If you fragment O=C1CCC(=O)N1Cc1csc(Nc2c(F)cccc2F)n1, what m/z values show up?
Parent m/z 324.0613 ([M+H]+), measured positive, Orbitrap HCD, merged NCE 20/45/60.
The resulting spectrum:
44.9793 ... 4
70.9949 ... 8
86.0058 ... 10 C3H4NS+
140.0305 ... 14
181.0572 ... 24
198.0182 ... 5
225.0293 ... 100 C10H7F2N2S+
324.0613 ... 96 C14H12F2N3O2S+
